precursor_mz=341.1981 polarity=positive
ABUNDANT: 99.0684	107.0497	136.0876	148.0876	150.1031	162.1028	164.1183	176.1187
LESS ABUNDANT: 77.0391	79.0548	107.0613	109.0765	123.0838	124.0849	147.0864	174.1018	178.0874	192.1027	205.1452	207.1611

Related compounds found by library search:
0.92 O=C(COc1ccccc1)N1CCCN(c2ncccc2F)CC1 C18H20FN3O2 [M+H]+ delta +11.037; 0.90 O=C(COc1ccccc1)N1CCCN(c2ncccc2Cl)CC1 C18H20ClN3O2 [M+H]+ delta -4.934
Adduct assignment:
[M+H]+
Identify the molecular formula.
C19H24N4O2
Elemental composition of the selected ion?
C19H25N4O2+
What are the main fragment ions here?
176.1187 C10H14N3+; 150.1031 C8H12N3+; 148.0876 C8H10N3+; 136.0876 C7H10N3+; 107.0497 C7H7O+
Single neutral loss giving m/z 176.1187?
C9H11NO2
Any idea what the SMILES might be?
Cc1cnc(C)c(N2CCCN(C(=O)COc3ccccc3)CC2)n1
So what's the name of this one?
1-[4-(3,6-dimethylpyrazin-2-yl)-1,4-diazepan-1-yl]-2-phenoxyethan-1-one
Instrument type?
Bruker timsTOF Pro 2
CE:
40 eV
CCS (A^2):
171.6
